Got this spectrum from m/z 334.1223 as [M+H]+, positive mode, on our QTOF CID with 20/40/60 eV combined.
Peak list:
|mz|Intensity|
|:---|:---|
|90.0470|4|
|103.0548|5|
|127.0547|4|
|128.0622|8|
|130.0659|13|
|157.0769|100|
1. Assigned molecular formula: C16H19N3O3S
2. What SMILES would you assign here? C1(NC(=O)C(C)S(=O)(=O)Cc2ccc(-n3cccn3)cc2)CC1
